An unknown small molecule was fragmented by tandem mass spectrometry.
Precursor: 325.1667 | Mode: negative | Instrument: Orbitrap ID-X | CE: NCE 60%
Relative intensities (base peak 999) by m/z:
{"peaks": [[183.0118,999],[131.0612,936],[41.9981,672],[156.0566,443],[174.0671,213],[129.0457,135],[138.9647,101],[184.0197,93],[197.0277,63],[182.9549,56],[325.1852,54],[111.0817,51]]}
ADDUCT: [M-H]-
FRAGMENTS: 156.0566 C9H6N3-; 131.0612 C8H7N2-; 41.9981 CNO-
DIAGNOSTIC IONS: 41.9981 = cyanate
FORMULA: C18H22N4O2
GROUPS: amide, benzene ring, piperidine, pyrazole
SMILES: Cc1cc(C(=O)N2CCCC(C(=O)NC3CC3)C2)c2[nH]ncc2c1
